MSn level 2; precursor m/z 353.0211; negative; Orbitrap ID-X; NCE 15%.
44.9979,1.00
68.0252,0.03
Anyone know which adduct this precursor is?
[M+HCOO]-
What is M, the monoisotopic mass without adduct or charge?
308.0232
MolecularFormula:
C13H10Cl2N4O
Exercise: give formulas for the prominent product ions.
68.0252 C2H2N3-
So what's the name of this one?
N-{[5-(2,5-dichlorophenyl)-2-furyl]methyl}-4H-1,2,4-triazol-4-amine
Annotated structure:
Clc1ccc(Cl)c(-c2ccc(CNn3cnnc3)o2)c1
